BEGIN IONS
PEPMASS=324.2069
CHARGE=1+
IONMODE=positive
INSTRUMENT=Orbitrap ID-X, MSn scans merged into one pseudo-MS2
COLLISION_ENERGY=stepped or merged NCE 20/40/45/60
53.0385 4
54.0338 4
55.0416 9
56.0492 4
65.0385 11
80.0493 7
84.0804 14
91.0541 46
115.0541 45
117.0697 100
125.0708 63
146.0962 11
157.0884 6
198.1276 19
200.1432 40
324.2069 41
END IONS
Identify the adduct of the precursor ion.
[M+H]+
Candidate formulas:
C20H25N3O (-0.4 ppm), C15H25F4N3 (+3.6 ppm), C17H26FN3O2 (-4.0 ppm); 7 CHNOPSFCl formulas within 5 ppm
Deduce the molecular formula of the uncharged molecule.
C20H25N3O
What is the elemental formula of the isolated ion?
C20H26N3O+
Main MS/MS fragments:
200.1432 C14H18N+; 198.1276 C14H16N+; 146.0962 C10H12N+; 125.0708 C6H9N2O+; 117.0697 C9H9+; 115.0541 C9H7+; 91.0541 C7H7+; 84.0804 C5H10N+
Which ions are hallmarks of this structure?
91.0541 = benzyl/tropylium; 84.0804 = tetrahydropyridinium (piperidine type)
Structure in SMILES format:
CCc1cnc(OC2CCN(C3Cc4ccccc4C3)CC2)nc1
